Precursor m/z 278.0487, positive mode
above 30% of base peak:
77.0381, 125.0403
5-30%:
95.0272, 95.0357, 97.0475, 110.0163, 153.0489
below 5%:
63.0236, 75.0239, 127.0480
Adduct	[M+H]+
Neutral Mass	277.0420
Formula	C10H12FNO5S
Fragments	125.0403 C7H6FO+; 110.0163 C6H3FO+; 95.0272 C6H4F+; 77.0381 C6H5+
Diagnostic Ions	77.0381 = phenyl
Smiles	O=S(=O)(c1ccc(F)c(OC)c1)N(C)CC(=O)O
Instrument	Bruker timsTOF Pro 2
Collision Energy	40 eV
Ccs	153.6
